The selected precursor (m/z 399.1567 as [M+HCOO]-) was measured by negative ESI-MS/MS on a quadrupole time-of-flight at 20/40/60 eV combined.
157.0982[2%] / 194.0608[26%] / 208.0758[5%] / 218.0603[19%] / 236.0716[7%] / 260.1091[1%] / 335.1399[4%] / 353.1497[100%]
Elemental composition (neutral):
C20H22N2O4
What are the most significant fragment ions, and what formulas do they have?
353.1497 C20H21N2O4-; 236.0716 C15H10NO2-; 218.0603 C15H8NO-; 208.0758 C14H10NO-; 194.0608 C13H8NO-
Annotated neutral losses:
CH2O2 (formic acid from the adduct) to 353.1497
Can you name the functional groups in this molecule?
amide; alcohol; methoxy; benzene ring; pyrrolidine
Putative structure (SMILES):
COc1ccccc1-c1ccccc1C(=O)N1CC(O)C(CC(N)=O)C1
